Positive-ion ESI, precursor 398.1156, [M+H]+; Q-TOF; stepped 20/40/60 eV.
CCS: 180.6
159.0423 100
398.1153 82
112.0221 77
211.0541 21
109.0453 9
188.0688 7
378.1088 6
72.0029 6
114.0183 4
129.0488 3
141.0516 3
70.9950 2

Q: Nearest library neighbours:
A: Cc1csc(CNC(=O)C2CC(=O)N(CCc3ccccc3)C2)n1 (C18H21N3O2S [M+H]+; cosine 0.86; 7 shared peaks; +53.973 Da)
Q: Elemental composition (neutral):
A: C18H18F3N3O2S
Q: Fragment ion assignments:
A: 378.1088 C18H18F2N3O2S+, 188.0688 C9H9F3N+, 159.0423 C8H6F3+, 141.0516 C8H7F2+, 109.0453 C7H6F+
Q: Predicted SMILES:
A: Cc1csc(CNC(=O)C2CC(=O)N(Cc3cccc(C(F)(F)F)c3)C2)n1
